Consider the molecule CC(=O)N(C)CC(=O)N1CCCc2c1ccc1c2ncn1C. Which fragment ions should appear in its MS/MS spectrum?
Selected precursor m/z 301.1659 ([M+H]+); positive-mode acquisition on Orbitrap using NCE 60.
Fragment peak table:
43.018 22
44.050 992
86.060 113
114.055 21
132.068 34
135.055 39
158.084 38
159.092 37
160.087 756
172.087 111
173.095 158
186.103 395
187.111 46
188.118 999
